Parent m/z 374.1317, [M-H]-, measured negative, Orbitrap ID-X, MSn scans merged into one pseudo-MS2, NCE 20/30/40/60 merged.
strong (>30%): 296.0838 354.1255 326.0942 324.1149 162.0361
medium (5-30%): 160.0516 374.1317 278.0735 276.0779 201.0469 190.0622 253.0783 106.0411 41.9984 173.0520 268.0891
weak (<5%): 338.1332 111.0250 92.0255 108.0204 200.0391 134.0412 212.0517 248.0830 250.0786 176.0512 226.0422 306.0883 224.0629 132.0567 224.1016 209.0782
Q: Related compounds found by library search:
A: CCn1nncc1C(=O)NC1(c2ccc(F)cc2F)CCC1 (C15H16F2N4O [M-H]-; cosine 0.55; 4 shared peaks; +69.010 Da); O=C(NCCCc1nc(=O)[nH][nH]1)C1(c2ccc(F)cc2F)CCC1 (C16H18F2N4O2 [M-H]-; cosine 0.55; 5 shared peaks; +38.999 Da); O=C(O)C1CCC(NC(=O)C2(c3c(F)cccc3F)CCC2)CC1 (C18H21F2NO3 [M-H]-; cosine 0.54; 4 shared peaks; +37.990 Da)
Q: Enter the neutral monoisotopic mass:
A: 375.1394
Q: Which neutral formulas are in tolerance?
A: C9H26ClN9OS2 (-0.1 ppm), C19H19F2N3O3 (-1.3 ppm), C12H26ClN3O8 (-5.0 ppm); 52 CHNOPSFCl formulas within 5 ppm
Q: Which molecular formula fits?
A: C19H19F2N3O3
Q: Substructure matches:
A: amide; benzene ring; pyrimidine; aryl fluoride
Q: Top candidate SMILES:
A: O=C(NCc1nc2c(c(=O)[nH]1)COCC2)C1(c2c(F)cccc2F)CCC1
